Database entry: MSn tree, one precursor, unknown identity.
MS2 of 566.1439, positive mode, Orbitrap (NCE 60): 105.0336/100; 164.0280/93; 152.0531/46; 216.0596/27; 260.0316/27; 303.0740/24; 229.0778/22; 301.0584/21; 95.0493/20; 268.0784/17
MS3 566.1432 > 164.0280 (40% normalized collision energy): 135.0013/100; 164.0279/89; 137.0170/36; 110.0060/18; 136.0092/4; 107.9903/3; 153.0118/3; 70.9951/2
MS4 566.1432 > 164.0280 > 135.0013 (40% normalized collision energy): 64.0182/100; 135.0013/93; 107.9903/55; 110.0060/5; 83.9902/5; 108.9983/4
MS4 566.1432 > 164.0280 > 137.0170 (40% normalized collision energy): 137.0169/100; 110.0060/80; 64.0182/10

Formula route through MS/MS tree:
C29H24N7O2S2+ -(C22H18N4O2S)-> C7H6N3S+ -(CH3N)-> C6H3N2S+
C29H24N7O2S2+ -(C22H18N4O2S)-> C7H6N3S+ -(CHN)-> C6H5N2S+
Which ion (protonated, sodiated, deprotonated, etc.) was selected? [M+H]+. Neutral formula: C29H23N7O2S2. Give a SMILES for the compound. O=C(c1ccccc1)c1ccc2nc(NC(=O)c3csc(C4CCN(c5ncnc6ccsc56)CC4)n3)[nH]c2c1.
